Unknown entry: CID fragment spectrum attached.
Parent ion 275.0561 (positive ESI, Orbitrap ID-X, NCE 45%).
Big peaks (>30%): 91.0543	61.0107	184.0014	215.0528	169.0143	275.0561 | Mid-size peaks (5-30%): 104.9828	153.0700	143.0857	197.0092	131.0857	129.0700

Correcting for [M+H]+, the parent compound comes out at 275.0561 - 1.0073 = 274.0488 Da.
Of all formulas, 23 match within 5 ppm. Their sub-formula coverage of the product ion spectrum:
C7H16ClFN4S2 -0.3 ppm, 74%
C15H14OS2 +0.8 ppm, 100%
C12H15FO2S2 -3.4 ppm, 84%
Top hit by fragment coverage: C15H14OS2 [+0.8 ppm, RDBE 9]
Identify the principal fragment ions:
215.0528 C13H11OS+, loss of C2H4S
184.0014 C8H8OS2+, loss of C7H7
169.0143 C8H9S2+, loss of C7H6O
91.0543 C7H7+, loss of C8H8OS2; benzyl/tropylium
61.0107 C2H5S+, loss of C13H10OS
Confirmed: O=C1C(=Cc2ccccc2)CCC1=C1SCCS1 (C15H14OS2).
